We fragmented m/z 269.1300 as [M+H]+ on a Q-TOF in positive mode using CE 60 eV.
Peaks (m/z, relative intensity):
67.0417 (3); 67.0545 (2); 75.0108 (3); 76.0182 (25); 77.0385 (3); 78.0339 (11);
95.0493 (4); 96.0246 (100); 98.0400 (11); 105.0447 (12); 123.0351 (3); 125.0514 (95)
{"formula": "C13H17FN2O3", "groups": "carboxylic acid, aniline nitrogen, pyridine, aryl fluoride", "smiles": "O=C(O)C(CNc1ncccc1F)C1CCOCC1"}
